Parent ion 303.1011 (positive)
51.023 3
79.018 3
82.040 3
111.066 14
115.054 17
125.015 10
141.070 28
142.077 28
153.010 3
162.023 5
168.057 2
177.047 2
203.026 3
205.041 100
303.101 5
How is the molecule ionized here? [M+H]+
Which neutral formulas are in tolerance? C15H15ClN4O (+1.3 ppm), C11H16FN4O3P (-1.9 ppm), C10H20FO7P (+2.5 ppm), C15H14F4O2 (+2.8 ppm); 28 CHNOPSFCl formulas within 5 ppm
Write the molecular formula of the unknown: C15H15ClN4O
Top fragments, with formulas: 205.041 C12H10ClO+, 142.077 C11H10+, 141.070 C11H9+
Output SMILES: c1(-c2cccc(Cl)c2C)ccc(CNc2n[nH]c(C)n2)o1
Instrument: Orbitrap ID-X, MSn scans merged into one pseudo-MS2
Energy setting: merged NCE 15/20/40/60
